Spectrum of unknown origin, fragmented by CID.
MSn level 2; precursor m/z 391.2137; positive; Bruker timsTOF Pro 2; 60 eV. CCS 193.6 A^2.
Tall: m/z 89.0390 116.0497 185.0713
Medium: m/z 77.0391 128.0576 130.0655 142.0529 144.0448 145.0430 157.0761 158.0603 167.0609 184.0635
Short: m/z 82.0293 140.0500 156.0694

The [M+H]+ assignment implies a neutral mass of 391.2137 - 1.0073 = 390.2064 Da.
Tolerance 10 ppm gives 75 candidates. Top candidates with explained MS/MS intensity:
C20H27FN4O3 -0.8 ppm, 98%
C21H31N2O3P -2.1 ppm, 98%
C23H26N4O2 +2.2 ppm, 98%
C22H31ClN2O2 -2.5 ppm, 97%
Parsimony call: C23H26N4O2 (+2.2 ppm, RDBE 13) beats C20H27FN4O3, which covers the fragments equally but needs more heteroatom kinds.
So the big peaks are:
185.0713 C11H9N2O+, loss of C12H18N2O
142.0529 C9H6N2+, loss of C14H21N2O2
130.0655 C9H8N+, loss of C14H19N3O2
116.0497 C8H6N+, loss of C15H21N3O2
89.0390 C7H5+, loss of C16H22N4O2
Candidate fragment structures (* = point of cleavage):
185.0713 *C(=O)c1cc(C)n(-c2ccccc2)n1
142.0529 *c1cc(*)n(-c2ccccc2)n1
The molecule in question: 1-(3-methoxyphenyl)-2-methyl-4-(5-methyl-1-phenyl-1H-pyrazole-3-carbonyl)piperazine (C23H26N4O2), SMILES COc1cccc(N2CCN(C(=O)c3cc(C)n(-c4ccccc4)n3)CC2C)c1.
